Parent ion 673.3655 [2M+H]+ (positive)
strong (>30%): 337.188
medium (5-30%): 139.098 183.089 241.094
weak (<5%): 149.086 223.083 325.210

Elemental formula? C16H24N4O4
Parent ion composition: C32H49N8O8+
Which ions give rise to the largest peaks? 241.094 C9H13N4O4+; 183.089 C7H11N4O2+; 139.098 C6H11N4+
Structure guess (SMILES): Cc1nnc2n1CC(C(=O)O)N(C(=O)COC1CCCCC1C)C2
Identify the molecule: 3-methyl-7-{2-[(2-methylcyclohexyl)oxy]acetyl}-5H,6H,7H,8H-[1,2,4]triazolo[4,3-a]pyrazine-6-carboxylic acid
MS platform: Bruker timsTOF Pro 2
CE: 20/40/60 eV combined
CCS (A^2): 265.3
